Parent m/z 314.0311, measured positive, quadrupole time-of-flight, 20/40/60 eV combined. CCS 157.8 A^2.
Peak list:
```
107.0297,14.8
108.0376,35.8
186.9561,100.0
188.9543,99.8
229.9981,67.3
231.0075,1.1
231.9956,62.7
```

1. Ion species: [M+H]+
2. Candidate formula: C12H13BrFN3O
3. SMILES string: Cc1nnc(CN(C)Cc2cc(F)ccc2Br)o1
4. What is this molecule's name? [(2-bromo-5-fluorophenyl)methyl](methyl)[(5-methyl-1,3,4-oxadiazol-2-yl)methyl]amine
